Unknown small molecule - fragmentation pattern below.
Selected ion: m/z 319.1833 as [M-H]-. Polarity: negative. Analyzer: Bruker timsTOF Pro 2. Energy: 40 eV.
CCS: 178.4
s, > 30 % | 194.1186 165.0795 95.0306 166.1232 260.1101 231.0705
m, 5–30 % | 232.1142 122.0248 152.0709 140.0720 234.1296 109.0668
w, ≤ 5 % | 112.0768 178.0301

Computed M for [M-H]-: 319.1833 + 1.0073 = 320.1906
For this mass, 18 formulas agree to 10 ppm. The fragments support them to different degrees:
C18H25FN2O2 +1.8 ppm, 76%
C15H26F2N2O3 -1.8 ppm, 64%
C8H23F3N8O2 +3.0 ppm, 59%
Top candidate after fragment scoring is C18H25FN2O2 at +1.8 ppm with RDBE 7.
Peak-by-peak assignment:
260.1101 C15H15FNO2-, loss of C3H9N
232.1142 C14H15FNO-, loss of C4H9NO
231.0705 C13H10FNO2-, loss of C5H14N
194.1186 C11H16NO2-, loss of C7H8FN
166.1232 C10H16NO-, loss of C8H8FNO
165.0795 C9H11NO2-, loss of C9H13FN
95.0306 C6H4F-, loss of C12H20N2O2
Suggested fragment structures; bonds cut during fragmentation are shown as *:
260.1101 *C(=O)CC1(C(=O)NCc2ccc(F)cc2)CCCC1
232.1142 *CC1(C(=O)NCc2ccc(F)cc2)CCCC1
194.1186 *C(=O)C1(CC(=O)NC(C)C)CCCC1
166.1232 *C1(CC(=O)NC(C)C)CCCC1
It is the C18H25FN2O2 compound drawn as Fc1ccc(CNC(=O)C2(CC(=O)NC(C)C)CCCC2)cc1.
